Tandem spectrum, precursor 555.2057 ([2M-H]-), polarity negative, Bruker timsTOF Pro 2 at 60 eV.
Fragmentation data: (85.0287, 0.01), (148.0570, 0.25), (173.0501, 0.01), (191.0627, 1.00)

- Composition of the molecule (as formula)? C14H15FN2O3
- Precursor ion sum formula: C28H29F2N4O6-
- How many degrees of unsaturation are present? 8
- Which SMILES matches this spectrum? c12cc(F)cc(C)c1cc(C(=O)NCC(C)C(=O)O)[nH]2
- What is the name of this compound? 3-[(6-fluoro-4-methyl-1H-indol-2-yl)formamido]-2-methylpropanoic acid
